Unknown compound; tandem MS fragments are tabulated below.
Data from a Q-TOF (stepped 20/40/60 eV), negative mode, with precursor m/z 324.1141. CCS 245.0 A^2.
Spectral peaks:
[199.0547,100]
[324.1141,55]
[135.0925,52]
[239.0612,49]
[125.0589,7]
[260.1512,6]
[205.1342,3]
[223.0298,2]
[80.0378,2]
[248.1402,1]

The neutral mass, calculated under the [M-H]- assumption, is 324.1141 + 1.0073 = 325.1214 Da.
Accurate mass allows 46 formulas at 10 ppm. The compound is C13H19N5O3S (+1.6 ppm, 7 rings plus double bonds).
Reading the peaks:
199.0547 C8H11N2O2S-, loss of C5H7N3O
135.0925 C8H11N2-, loss of C5H7N3O3S
Structural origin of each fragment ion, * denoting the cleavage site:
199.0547 *S(=O)(=O)c1cn2c(n1)CCCC2C
135.0925 *c1cn2c(n1)CCCC2C
So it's O=S(=O)(Nc1noc(C(C)C)n1)c1cn2c(n1)CCCC2C, which fits C13H19N5O3S.
Closely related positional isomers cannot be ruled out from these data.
